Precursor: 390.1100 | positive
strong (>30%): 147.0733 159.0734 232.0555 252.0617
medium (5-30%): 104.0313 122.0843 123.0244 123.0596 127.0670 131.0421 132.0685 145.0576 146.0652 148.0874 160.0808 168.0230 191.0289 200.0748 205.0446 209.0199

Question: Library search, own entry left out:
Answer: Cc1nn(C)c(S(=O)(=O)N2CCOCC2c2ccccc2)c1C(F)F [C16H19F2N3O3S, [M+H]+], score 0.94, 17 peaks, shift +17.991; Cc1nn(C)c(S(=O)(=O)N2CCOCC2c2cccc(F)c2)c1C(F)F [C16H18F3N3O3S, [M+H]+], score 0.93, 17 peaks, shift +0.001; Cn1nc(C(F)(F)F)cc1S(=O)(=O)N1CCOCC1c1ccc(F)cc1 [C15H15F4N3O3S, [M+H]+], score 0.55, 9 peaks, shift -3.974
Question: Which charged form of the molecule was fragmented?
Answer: [M+H]+
Question: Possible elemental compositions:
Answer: C16H18F3N3O3S (+1.6 ppm), C17H11F4N7 (+3.9 ppm), C12H21ClFN3O8 (+6.7 ppm); 151 CHNOPSFCl formulas within 10 ppm
Question: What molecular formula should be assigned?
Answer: C16H18F3N3O3S
Question: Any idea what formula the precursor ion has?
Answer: C16H19F3N3O3S+
Question: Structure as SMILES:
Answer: c1(S(=O)(=O)N2CCOCC2c2ccc(F)cc2)c(C(F)F)c(C)nn1C
Question: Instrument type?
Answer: Bruker timsTOF Pro 2
Question: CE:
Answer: 40 eV
Question: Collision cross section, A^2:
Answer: 173.7
